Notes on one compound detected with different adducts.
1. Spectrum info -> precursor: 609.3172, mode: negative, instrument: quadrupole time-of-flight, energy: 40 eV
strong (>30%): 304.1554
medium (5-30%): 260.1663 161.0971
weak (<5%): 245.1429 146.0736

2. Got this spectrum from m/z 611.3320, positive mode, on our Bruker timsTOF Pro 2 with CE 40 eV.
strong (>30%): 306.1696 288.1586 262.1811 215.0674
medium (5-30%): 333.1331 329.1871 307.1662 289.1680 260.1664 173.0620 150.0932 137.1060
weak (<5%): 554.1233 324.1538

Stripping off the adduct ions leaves 305.1622 from 609.3172 as [2M-H]-; 305.1624 from 611.3320 as [2M+H]+.
Question: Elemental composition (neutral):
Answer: C17H23NO4
Question: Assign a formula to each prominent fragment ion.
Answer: from the [2M+H]+ precursor, 306.1696 C17H24NO4+, 288.1586 C17H22NO3+, 262.1811 C16H24NO2+, 260.1664 C16H22NO2+, 150.0932 C9H12NO+
Question: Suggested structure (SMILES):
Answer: c1cc(C2C(C(=O)O)CCC(=O)N2CCCC)ccc1OC
